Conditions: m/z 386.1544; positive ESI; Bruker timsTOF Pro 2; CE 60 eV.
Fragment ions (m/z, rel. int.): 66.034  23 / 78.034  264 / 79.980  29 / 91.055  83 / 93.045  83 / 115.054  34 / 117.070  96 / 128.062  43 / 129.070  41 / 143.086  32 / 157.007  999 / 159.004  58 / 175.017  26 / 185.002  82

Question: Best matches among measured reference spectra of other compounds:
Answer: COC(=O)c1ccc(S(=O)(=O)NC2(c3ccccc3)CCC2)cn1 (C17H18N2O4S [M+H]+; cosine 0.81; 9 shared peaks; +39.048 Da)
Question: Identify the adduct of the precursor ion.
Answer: [M+H]+
Question: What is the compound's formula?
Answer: C20H23N3O3S
Question: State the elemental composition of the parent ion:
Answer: C20H24N3O3S+
Question: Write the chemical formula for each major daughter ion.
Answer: 185.002 C6H5N2O3S+; 157.007 C5H5N2O2S+; 129.070 C10H9+; 128.062 C10H8+; 117.070 C9H9+; 93.045 C5H5N2+; 91.055 C7H7+; 78.034 C5H4N+
Question: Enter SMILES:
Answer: NS(=O)(=O)c1ccc(C(=O)N2CC3(CCCCC3)C2c2ccccc2)nc1
